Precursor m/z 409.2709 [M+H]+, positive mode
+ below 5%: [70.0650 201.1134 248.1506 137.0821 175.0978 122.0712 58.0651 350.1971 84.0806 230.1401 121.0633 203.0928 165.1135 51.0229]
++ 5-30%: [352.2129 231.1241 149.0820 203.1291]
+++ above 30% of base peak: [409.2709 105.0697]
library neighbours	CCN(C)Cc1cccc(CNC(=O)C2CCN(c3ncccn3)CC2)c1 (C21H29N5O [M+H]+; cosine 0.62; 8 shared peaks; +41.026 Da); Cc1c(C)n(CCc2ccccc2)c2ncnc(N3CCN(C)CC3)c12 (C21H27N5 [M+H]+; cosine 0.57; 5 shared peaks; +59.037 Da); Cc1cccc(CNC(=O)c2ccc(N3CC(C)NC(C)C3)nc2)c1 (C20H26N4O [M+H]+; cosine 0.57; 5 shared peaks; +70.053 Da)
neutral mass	408.2638
formula	C23H32N6O
fragments	352.2129 C20H26N5O+; 231.1241 C12H15N4O+; 203.1291 C11H15N4+; 201.1134 C11H13N4+; 149.0820 C7H9N4+; 105.0697 C8H9+; 70.0650 C4H8N+
smiles	CC(NC(=O)C1CCN(c2cncnc2N2CCN(C)CC2)CC1)c1ccccc1
instrument	Orbitrap ID-X, MSn scans merged into one pseudo-MS2
collision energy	NCE 15/20/40/45/60 merged
